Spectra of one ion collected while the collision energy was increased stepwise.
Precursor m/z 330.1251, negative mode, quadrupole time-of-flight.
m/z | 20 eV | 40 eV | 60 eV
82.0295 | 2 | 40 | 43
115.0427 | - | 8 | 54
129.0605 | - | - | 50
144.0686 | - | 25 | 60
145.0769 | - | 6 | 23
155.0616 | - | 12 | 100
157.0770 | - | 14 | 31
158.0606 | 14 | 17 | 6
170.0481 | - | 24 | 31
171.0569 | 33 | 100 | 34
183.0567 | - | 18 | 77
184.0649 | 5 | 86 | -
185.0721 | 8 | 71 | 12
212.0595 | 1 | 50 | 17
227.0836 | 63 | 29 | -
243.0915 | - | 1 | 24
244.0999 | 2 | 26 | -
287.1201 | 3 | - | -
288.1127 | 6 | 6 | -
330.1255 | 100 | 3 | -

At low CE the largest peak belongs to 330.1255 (C20H16N3O2-); by high CE, 155.0616 (C10H7N2-) is largest.
Which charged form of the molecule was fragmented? [M-H]-. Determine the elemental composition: C20H17N3O2. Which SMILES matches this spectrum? Cc1cc2cc(NC(=O)c3c(-c4ccccc4)noc3C)ccc2[nH]1.
